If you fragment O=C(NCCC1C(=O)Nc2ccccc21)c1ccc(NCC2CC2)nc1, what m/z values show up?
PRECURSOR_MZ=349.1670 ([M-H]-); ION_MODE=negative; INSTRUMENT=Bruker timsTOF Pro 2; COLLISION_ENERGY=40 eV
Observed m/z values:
128.0471;2
144.0436;3
147.0919;11 = C9H11N2-
158.0613;100 = C10H8NO-
175.0889;14 = C10H11N2O-
190.0976;36 = C10H12N3O-
Collision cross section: 209.0
